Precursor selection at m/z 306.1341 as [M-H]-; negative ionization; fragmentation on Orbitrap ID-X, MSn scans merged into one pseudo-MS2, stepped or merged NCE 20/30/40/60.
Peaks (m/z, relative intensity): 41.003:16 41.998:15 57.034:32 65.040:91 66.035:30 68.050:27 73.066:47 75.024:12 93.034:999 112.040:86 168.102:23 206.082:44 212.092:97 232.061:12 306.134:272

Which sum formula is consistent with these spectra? C16H21NO5. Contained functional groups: carboxylic acid; carbamate; benzene ring; pyrrolidine. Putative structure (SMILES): CC(C)(C)OC(=O)N1CC(Oc2ccccc2)CC1C(=O)O.
